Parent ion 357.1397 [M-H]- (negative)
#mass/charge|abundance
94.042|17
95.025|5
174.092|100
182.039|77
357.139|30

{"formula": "C18H22N4O2S", "fragments": "182.039 C7H8N3OS-, 174.092 C11H12NO-", "smiles": "CCC(=O)Nc1ccc(C(C)NC(=O)C(C)Sc2ncccn2)cc1", "name": "N-[1-(4-propanamidophenyl)ethyl]-2-(pyrimidin-2-ylsulfanyl)propanamide", "instrument": "Bruker timsTOF Pro 2", "collision_energy": "20 eV", "ccs": "181.3"}
